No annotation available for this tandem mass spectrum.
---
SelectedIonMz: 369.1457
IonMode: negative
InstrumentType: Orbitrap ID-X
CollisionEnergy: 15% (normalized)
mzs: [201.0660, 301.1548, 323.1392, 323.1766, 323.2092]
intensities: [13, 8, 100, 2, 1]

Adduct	[M+HCOO]-
Formula	C19H20N2O3
Smiles	COc1ccc(CC(C)(O)CNC(=O)c2cccc(C#N)c2)cc1
